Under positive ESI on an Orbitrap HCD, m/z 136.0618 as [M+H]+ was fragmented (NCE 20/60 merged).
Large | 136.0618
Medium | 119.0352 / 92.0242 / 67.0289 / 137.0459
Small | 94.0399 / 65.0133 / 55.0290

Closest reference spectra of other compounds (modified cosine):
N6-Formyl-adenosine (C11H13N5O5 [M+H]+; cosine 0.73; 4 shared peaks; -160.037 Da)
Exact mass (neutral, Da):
135.0545
Formula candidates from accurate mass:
C5H5N5 (+0.2 ppm)
Anyone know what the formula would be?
C5H5N5
Proposed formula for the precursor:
C5H6N5+
MS2 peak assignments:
119.0352 C5H3N4+
Functional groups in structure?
imidazole, pyrimidine
Structural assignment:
Nc1ncnc2nc[nH]c12
Exam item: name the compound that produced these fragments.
adenine
